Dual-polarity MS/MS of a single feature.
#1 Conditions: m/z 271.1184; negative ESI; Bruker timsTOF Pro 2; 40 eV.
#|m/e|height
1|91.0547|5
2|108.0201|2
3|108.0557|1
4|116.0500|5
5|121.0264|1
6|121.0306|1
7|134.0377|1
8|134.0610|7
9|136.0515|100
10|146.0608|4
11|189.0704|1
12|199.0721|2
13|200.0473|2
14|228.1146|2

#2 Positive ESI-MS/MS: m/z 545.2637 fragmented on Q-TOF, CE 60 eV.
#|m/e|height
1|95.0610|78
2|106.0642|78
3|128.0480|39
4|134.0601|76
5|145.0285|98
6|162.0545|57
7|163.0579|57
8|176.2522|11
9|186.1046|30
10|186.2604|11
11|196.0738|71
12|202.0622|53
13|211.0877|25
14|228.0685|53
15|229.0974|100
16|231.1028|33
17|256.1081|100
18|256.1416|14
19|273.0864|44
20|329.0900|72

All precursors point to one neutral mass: 272.1257 from 271.1184 as [M-H]-; 272.1282 from 545.2637 as [2M+H]+.
1. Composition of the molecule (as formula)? C14H16N4O2
2. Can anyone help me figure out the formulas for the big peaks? from the [2M+H]+ precursor, 256.1081 C14H14N3O2+; 145.0285 C9H5O2+; 134.0601 C8H8NO+; 106.0642 C7H8N+; 95.0610 C5H7N2+
3. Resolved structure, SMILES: CCc1[nH]ncc1NC(=O)c1cccc(C(N)=O)c1C
4. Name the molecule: N1-(5-ethyl-1H-pyrazol-4-yl)-2-methylbenzene-1,3-dicarboxamide
